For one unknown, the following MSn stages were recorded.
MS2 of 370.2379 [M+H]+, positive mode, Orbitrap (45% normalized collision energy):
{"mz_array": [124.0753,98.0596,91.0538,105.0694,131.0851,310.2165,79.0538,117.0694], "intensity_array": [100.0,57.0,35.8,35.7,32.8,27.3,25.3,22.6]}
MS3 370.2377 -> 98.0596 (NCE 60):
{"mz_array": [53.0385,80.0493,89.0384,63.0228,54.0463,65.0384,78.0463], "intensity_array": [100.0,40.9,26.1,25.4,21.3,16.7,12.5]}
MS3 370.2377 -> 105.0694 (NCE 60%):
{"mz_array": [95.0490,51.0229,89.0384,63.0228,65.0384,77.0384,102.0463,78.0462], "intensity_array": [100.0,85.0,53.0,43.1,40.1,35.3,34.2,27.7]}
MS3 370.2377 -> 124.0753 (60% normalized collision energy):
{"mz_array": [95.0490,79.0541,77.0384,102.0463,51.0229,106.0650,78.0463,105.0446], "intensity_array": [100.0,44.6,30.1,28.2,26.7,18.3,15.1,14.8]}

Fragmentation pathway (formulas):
C23H32NO3+ -(C18H24O2)-> C5H8NO+
C23H32NO3+ -(C15H23NO3)-> C8H9+
C23H32NO3+ -(C16H22O2)-> C7H10NO+
Top-ranked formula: C23H31NO3. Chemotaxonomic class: Lipids and lipid-like molecules > Steroids and steroid derivatives > Steroid esters. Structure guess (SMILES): C#CC1(OC(C)=O)CCC2C3CCC4=CC(=NO)CCC4C3CCC21CC. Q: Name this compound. Norgestimate.
